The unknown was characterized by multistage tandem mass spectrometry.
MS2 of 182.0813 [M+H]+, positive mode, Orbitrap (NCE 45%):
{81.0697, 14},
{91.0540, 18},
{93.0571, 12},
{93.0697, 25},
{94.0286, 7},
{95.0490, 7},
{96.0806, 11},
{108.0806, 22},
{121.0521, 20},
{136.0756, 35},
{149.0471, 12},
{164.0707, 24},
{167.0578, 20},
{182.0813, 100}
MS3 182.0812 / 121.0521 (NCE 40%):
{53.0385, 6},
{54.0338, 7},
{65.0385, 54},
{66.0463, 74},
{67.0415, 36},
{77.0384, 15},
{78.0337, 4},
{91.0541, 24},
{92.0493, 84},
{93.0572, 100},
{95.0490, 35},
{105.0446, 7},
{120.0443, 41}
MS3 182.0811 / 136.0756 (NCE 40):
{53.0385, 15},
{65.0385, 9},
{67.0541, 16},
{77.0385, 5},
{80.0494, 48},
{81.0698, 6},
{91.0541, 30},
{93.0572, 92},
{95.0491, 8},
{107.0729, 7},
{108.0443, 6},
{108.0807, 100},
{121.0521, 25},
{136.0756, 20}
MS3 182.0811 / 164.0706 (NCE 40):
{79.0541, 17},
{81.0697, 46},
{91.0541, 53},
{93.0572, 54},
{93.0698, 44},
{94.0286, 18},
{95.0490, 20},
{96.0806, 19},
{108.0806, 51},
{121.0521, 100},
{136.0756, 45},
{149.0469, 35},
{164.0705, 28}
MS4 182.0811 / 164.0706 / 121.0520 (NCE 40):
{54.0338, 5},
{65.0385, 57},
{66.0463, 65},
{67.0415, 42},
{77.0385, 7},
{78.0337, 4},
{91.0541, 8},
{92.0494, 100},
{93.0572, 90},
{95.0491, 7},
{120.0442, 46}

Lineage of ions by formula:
C9H12NO3+, minus C2H5O2 gives C7H7NO+
C9H12NO3+, minus CH2O2 gives C8H10NO+
C9H12NO3+, minus H2O gives C9H10NO2+, minus C2H3O gives C7H7NO+
So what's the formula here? C9H11NO3. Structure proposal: CC(C)c1ccc(C(=O)O)c(=O)[nH]1.
